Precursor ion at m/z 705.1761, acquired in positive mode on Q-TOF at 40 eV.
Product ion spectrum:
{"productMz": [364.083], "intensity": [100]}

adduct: [2M+Na]+
neutral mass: 341.0933
formula: C15H19NO6S
